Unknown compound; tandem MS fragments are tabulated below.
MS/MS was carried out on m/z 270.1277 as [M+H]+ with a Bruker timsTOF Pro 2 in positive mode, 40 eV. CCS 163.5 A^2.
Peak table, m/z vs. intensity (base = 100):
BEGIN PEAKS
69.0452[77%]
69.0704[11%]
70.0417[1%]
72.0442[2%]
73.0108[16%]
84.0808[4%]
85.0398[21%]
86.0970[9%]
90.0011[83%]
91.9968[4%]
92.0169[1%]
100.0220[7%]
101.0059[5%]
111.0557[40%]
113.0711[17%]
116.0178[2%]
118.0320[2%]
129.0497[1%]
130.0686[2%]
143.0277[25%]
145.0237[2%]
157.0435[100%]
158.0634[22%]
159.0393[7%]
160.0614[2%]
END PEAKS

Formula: C12H19N3O2S
Smiles: Cc1noc(C(C)SCC(=O)NC2CCCC2)n1
Name: N-cyclopentyl-2-{[1-(3-methyl-1,2,4-oxadiazol-5-yl)ethyl]sulfanyl}acetamide
